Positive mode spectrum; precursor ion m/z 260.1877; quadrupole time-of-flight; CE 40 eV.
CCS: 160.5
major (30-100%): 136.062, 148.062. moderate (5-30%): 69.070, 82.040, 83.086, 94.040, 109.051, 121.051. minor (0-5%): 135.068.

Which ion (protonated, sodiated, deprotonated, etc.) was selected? [M+H]+. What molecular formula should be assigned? C14H21N5. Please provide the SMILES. c1(N2CCCC2(C)CC(C)C)nccn2cnnc12.
